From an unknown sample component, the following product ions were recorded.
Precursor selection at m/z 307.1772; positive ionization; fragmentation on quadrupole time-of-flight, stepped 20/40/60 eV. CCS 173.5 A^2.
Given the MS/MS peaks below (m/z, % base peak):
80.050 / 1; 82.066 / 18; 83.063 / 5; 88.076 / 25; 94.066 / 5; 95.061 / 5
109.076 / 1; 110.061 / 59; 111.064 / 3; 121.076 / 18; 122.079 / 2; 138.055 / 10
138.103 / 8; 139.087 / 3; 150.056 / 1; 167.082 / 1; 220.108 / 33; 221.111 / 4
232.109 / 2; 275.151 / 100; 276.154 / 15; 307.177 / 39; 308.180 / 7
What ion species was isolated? [M+H]+. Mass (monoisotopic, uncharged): 306.1692. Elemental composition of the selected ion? C15H23N4O3+. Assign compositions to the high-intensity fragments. 275.151 C14H19N4O2+, 220.108 C11H14N3O2+, 138.103 C7H12N3+, 138.055 C7H8NO2+, 121.076 C7H9N2+, 110.061 C6H8NO+, 88.076 C4H10NO+, 82.066 C5H8N+. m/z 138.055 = C7H8NO2+. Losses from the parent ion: CH4O (methanol) to 275.151. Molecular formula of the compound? C15H22N4O3. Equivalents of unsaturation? 7. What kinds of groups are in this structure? amide; lactam; methoxy; pyrazole. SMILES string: COCCN1CC(C(=O)N2CC(n3cc(C)cn3)C2)CC1=O.
